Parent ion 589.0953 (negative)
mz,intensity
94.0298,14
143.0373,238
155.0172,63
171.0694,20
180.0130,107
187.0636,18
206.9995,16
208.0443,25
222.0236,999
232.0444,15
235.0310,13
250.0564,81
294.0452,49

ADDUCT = [2M-H]-
FORMULA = C13H13NO5S
SMILES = CS(=O)(=O)c1ccc(-c2cnc(CCC(=O)O)o2)cc1
NAME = 3-[5-(4-methanesulfonylphenyl)-1,3-oxazol-2-yl]propanoic acid
INSTRUMENT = Bruker timsTOF Pro 2
COLLISION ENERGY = 60 eV
CCS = 216.4
